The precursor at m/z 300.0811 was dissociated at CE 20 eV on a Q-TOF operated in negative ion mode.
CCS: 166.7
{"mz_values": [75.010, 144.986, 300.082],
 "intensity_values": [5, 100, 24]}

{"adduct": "[M-H]-", "formula": "C14H17ClFNO3", "fragments": "144.986 C6H3ClFO-", "name": "2-(4-chloro-3-fluorophenoxy)-N-(2-cyclopropyl-1-hydroxypropan-2-yl)acetamide", "smiles": "CC(CO)(NC(=O)COc1ccc(Cl)c(F)c1)C1CC1"}
